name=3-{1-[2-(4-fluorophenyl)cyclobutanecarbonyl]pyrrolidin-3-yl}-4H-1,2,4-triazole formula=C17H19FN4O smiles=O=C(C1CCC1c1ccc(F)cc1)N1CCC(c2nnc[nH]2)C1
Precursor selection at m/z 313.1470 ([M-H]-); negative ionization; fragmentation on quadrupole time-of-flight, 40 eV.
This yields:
# below 5%
285.115; 135.062; 120.057
# 5-30%
135.067; 94.040
# above 30% of base peak
191.094; 137.083; 108.056
Ion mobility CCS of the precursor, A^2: 197.2
